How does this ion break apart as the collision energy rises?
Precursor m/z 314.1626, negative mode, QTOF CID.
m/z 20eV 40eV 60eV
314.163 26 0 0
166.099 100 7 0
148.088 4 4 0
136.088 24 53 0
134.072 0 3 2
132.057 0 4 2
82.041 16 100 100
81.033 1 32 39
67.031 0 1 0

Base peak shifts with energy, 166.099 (C8H12N3O-) first, then 82.041 (C3H4N3-) at the top of the ramp.
Ionization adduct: [M-H]-
Exercise: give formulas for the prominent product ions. 166.099 C8H12N3O-; 136.088 C7H10N3-; 82.041 C3H4N3-
Formula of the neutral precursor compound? C16H21N5O2
Structure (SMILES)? CC(NC(=O)Nc1ccnn1CC1CCOC1)c1ccccn1
